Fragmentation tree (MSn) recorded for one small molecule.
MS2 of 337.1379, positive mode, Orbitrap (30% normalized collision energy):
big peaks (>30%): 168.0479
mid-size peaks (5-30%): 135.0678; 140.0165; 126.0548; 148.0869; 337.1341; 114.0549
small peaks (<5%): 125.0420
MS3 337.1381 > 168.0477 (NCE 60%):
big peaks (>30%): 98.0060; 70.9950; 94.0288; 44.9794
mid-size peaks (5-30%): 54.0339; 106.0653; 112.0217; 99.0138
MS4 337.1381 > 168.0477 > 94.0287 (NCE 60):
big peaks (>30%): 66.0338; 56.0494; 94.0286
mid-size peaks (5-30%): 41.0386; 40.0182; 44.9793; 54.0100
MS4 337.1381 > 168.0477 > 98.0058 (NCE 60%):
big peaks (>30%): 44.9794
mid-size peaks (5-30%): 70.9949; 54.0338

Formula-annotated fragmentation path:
C17H22FN2O2S+ -(C9H12FNO)-> C8H10NOS+ -(C4H6O)-> C4H4NS+
Ionization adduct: [M+H]+
Molecular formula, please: C17H21FN2O2S
Canonical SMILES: CC(O)(CNCc1cnc(C2CCCO2)s1)c1ccc(F)cc1
